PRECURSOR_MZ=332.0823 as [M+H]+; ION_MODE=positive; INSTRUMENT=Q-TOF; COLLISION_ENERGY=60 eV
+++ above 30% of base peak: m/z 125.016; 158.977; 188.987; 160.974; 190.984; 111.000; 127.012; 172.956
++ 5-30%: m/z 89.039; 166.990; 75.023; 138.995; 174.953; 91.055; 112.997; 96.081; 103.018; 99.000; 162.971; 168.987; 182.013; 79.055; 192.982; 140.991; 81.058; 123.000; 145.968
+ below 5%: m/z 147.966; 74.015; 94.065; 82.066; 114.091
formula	C15H19Cl2NO3
fragments	188.987 C8H7Cl2O+, 158.977 C7H5Cl2+, 125.016 C7H6Cl+
diagnostic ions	125.016 = chlorobenzyl, 91.055 = benzyl/tropylium
rdbe	6
groups	ester, alcohol, methoxy, tertiary amine, benzene ring, piperidine, aryl chloride
smiles	COC(=O)C(c1cccc(Cl)c1Cl)N1CCC(CO)CC1
name	methyl 2-(2,3-dichlorophenyl)-2-[4-(hydroxymethyl)piperidin-1-yl]acetate
